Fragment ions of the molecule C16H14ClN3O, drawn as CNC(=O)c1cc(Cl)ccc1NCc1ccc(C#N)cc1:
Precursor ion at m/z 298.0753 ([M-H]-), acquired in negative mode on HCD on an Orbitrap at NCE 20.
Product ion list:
s over 30%: 241.0534,298.0751. m 5 to 30%: 102.0346,168.0217,195.0326. w up to 5%: 126.0111,255.0330,267.0323.
